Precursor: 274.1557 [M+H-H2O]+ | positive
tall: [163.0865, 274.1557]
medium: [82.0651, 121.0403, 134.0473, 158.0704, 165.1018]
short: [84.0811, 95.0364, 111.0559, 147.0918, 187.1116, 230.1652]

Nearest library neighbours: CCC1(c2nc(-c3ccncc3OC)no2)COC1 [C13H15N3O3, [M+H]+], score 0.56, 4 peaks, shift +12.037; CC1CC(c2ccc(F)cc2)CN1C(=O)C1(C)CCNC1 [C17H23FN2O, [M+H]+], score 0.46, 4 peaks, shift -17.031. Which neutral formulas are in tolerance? C15H21N3O3 (+2.4 ppm), C13H26NO4P (-3.3 ppm), C15H24ClF2N (+8.4 ppm); 14 CHNOPSFCl formulas within 10 ppm. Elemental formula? C15H21N3O3. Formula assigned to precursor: C15H20N3O2+. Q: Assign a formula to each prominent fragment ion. 165.1018 C9H13N2O+, 163.0865 C9H11N2O+, 134.0473 C7H6N2O+, 121.0403 C6H5N2O+, 82.0651 C5H8N+. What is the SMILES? CCCC(=O)N1CCCCC1C(=O)Nc1cnccc1O. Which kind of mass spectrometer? Bruker timsTOF Pro 2. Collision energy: 20/40/60 eV combined. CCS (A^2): 160.5.
